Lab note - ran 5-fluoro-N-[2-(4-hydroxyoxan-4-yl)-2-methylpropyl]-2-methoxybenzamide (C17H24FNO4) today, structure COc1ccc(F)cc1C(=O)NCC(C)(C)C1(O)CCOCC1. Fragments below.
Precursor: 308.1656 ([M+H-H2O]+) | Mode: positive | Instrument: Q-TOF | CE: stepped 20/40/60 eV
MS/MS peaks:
308.166:0.143(C17H23FNO3+) 182.062:0.137(C9H9FNO2+) 170.061:0.030(C8H9FNO2+) 153.035:1.000(C8H6FO2+) 138.011:0.041(C7H3FO2+) 110.016:0.098(C6H3FO+) 97.045:0.039(C6H6F+) 95.029:0.123(C6H4F+)
